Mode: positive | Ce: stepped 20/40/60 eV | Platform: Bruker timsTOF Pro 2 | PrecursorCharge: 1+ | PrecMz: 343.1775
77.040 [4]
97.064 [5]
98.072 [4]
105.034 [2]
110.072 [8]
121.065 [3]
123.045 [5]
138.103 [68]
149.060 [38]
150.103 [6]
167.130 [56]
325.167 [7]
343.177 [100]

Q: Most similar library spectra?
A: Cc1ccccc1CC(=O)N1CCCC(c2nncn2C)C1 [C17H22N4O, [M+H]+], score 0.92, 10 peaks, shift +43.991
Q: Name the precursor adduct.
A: [M+H]+
Q: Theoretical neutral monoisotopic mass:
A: 342.1692
Q: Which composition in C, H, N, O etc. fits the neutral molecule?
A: C18H22N4O3
Q: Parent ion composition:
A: C18H23N4O3+
Q: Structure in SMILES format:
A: Cn1cnnc1C1CCCN(C(=O)Cc2ccc3c(c2)OCCO3)C1
